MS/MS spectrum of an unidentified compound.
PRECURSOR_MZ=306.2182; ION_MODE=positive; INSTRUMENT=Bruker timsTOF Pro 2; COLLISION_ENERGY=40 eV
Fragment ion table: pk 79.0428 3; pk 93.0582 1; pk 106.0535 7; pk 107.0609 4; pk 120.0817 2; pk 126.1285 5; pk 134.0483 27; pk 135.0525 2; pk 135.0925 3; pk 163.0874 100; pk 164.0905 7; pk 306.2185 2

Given [M+H]+, one obtains M = 306.2182 - 1.0073 = 305.2109 Da.
Considering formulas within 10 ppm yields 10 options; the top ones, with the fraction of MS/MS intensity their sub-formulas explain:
C17H27N3O2 +2.0 ppm, 92%
C12H28ClN7 +4.8 ppm, 82%
C10H24FN9O +7.0 ppm, 27%
C12H25F2N7 -9.9 ppm, 8%
Formula C17H27N3O2 matches the most product ion signal (+2.0 ppm, 6 rings plus double bonds).
Taking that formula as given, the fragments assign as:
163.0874 C9H11N2O+, loss of C8H17NO
134.0483 C7H6N2O+, loss of C10H22NO
126.1285 C8H16N+, loss of C9H12N2O2
107.0609 C6H7N2+, loss of C11H21NO2
106.0535 C6H6N2+, loss of C11H22NO2
79.0428 C5H5N+, loss of C12H23N2O2
Assign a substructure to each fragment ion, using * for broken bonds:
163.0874 *C(=O)NC(CC)c1ccncc1
134.0483 *C(=O)NC(*)c1ccncc1
107.0609 *NC(*)c1ccncc1
106.0535 *NC(*)c1ccncc1
The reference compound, CCC(NC(=O)N1CC(C)(C)OC(C)(C)C1)c1ccncc1, has the formula C17H27N3O2.
